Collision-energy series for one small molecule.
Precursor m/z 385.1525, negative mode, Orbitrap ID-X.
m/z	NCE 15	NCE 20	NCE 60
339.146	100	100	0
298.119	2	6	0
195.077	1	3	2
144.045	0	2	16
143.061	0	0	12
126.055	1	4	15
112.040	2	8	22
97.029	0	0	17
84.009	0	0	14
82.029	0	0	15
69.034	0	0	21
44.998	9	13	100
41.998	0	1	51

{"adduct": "[M+HCOO]-", "fragments": "339.146 C18H19N4O3-; 144.045 C9H6NO-; 143.061 C9H7N2-; 126.055 C6H8NO2-; 84.009 C3H2NO2-; 82.029 C4H4NO-; 41.998 CNO-", "formula": "C18H20N4O3", "smiles": "Cc1noc(C)c1CC(=O)NCC(O)c1ccc(-n2cccn2)cc1"}
